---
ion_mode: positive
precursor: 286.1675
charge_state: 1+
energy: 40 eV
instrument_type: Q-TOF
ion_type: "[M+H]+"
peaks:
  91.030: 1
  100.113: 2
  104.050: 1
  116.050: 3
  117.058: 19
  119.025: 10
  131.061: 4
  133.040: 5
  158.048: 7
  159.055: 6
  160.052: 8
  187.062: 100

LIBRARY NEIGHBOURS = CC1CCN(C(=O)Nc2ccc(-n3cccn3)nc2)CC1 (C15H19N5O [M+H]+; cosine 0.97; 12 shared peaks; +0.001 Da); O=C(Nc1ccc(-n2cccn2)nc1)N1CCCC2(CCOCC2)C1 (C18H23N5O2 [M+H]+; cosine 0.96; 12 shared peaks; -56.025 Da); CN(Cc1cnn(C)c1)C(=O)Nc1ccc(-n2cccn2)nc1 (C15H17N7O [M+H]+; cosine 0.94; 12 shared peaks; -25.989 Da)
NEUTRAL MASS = 285.1590
CANDIDATE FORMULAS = C7H21ClFN9 (+3.4 ppm), C15H19N5O (+4.4 ppm), C10H19F4N5 (+9.0 ppm), C14H23NO5 (+9.1 ppm), C12H25F2NO2S (+9.9 ppm); 14 CHNOPSFCl formulas within 10 ppm
FORMULA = C15H19N5O
RDBE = 9
SMILES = CC1CCCN(C(=O)Nc2ccc(-n3cccn3)nc2)C1
